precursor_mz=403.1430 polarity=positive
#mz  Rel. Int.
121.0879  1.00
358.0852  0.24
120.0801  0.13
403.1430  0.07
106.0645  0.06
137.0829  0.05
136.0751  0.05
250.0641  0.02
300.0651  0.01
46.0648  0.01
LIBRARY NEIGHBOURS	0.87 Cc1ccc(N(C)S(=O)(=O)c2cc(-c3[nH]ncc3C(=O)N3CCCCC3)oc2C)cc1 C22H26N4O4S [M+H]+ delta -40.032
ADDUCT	[M+H]+
NEUTRAL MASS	402.1362
FORMULA	C19H22N4O4S
SMILES	CCN(c1ccccc1)S(=O)(=O)c1cc(-c2[nH]ncc2C(=O)N(C)C)oc1C
NAME	5-{4-[ETHYL(PHENYL)SULFAMOYL]-5-METHYLFURAN-2-YL}-N,N-DIMETHYL-1H-PYRAZOLE-4-CARBOXAMIDE
INSTRUMENT	Orbitrap ID-X
COLLISION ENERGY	20% (normalized)
